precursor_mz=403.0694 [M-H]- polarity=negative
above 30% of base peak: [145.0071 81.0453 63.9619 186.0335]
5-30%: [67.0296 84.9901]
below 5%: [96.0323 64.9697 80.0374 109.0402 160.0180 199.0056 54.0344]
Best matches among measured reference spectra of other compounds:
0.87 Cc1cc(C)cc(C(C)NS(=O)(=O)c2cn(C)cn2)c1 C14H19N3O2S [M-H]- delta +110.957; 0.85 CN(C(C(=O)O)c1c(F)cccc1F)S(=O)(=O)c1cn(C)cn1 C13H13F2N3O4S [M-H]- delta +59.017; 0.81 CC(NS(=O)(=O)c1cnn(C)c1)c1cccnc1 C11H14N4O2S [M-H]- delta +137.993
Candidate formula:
C15H15F3N4O4S
Which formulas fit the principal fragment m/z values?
96.0323 C4H4N2O-, 84.9901 CF3O-, 81.0453 C4H5N2-, 67.0296 C3H3N2-, 64.9697 HO2S-, 63.9619 O2S-
Does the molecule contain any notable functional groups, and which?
lactam, sulfonamide, benzene ring, imidazole, trifluoromethyl
Proposed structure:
c1(OC(F)(F)F)cccc(N2CCC(NS(=O)(=O)c3cn(C)cn3)C2=O)c1
Which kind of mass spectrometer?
Orbitrap ID-X
Energy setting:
NCE 60
